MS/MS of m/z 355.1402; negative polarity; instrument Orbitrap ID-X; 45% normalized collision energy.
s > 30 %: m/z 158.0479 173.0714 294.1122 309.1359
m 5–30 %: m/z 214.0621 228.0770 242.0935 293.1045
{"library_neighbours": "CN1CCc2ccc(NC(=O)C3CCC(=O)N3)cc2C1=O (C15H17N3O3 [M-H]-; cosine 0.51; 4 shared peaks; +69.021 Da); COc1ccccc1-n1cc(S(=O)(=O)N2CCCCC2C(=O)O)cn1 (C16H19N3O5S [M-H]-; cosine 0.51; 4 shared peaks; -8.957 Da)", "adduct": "[M+HCOO]-", "formula": "C17H18N4O2", "fragments": "309.1359 C17H17N4O2-, 293.1045 C16H13N4O2-, 242.0935 C13H12N3O2-, 228.0770 C12H10N3O2-, 214.0621 C11H8N3O2-, 173.0714 C10H9N2O-, 158.0479 C9H6N2O-", "neutral_losses": "CH2O2 (formic acid from the adduct) to 309.1359", "rdbe": "11", "groups": "amide; methoxy; benzene ring; pyrazole", "smiles": "COc1ccc(-c2[nH]ncc2C(=O)NCCn2cccc2)cc1", "name": "3-(4-methoxyphenyl)-N-[2-(1H-pyrrol-1-yl)ethyl]-1H-pyrazole-4-carboxamide"}
